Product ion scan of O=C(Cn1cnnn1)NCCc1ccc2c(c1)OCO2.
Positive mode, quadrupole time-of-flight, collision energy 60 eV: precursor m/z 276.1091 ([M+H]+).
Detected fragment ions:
strong (>30%): 91.0536 [C7H7+]
medium (5-30%): 65.0393 [C5H5+] 77.0364 77.0381 [C6H5+] 82.0670 103.0535 [C8H7+] 119.0456 149.0579 [C9H9O2+]
weak (<5%): 92.0475 102.0441
Collision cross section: 157.3
